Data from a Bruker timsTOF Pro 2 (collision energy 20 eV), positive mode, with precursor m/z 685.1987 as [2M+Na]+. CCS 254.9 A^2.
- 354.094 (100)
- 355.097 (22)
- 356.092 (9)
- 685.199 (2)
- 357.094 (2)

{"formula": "C18H18FNO2S"}
